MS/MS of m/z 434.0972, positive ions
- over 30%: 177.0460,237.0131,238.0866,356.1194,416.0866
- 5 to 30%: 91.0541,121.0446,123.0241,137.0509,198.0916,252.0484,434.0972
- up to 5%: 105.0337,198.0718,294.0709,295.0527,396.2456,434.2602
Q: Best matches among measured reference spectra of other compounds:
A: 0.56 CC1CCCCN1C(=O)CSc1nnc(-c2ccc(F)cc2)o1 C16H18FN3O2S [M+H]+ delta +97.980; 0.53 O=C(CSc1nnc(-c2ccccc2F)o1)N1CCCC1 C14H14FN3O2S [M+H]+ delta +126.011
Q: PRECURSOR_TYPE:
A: [M+H]+
Q: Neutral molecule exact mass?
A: 433.0896
Q: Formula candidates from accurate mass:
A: C23H16FN3O3S (+0.7 ppm), C14H20Cl2F3N5O3 (+0.9 ppm), C19H19ClF3NO5 (-1.1 ppm), C21H18F3N3S2 (+1.2 ppm), C18H19N5O4S2 (+4.8 ppm); 135 CHNOPSFCl formulas within 5 ppm
Q: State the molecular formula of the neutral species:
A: C23H16FN3O3S
Q: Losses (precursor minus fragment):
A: H2O (water) to 416.0866
Q: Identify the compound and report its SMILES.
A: O=C(CSc1nnc(-c2cccc(F)c2)o1)Nc1ccccc1C(=O)c1ccccc1
Q: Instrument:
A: Orbitrap ID-X
Q: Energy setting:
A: 20% (normalized)
